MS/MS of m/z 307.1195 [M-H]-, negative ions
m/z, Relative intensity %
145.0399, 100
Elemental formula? C17H16N4O2. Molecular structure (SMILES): O=C(NCCCn1cnc2ccccc2c1=O)c1ccncc1. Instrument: Orbitrap ID-X. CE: 60% (normalized).
